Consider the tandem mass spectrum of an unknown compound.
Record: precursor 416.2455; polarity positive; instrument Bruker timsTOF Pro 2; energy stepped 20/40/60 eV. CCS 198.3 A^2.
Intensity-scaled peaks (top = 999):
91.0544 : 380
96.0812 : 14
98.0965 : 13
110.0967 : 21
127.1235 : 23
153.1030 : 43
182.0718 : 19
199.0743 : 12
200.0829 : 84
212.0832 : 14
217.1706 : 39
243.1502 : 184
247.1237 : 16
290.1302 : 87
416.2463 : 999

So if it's [M+H]+, the molecule itself is 416.2455 - 1.0073 = 415.2382 Da.
Candidates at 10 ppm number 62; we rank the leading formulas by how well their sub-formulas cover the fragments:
C25H29N5O +2.4 ppm, 100%
C17H31ClFN9 +1.7 ppm, 91%
C22H30FN5O2 -0.3 ppm, 89%
C23H34N3O2P -1.5 ppm, 89%
C24H34ClN3O -2.0 ppm, 89%
The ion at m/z 153.1030 discriminates the candidates: C25H29N5O gives C8H13N2O+, while C17H31ClFN9 offers no subformula.
Consensus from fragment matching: C25H29N5O (+2.4 ppm error, RDBE 14).
Subformula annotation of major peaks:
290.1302 C18H16N3O+, loss of C7H14N2
243.1502 C15H19N2O+, loss of C10H11N3
217.1706 C14H21N2+, loss of C11H9N3O
200.0829 C11H10N3O+, loss of C14H20N2
153.1030 C8H13N2O+, loss of C17H17N3
91.0544 C7H7+, loss of C18H23N5O; benzyl/tropylium
So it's Cn1cc(NC(=O)N2CCC3(CCN(Cc4ccccc4)C3)C2)c(-c2ccccc2)n1, which fits C25H29N5O.
Stereo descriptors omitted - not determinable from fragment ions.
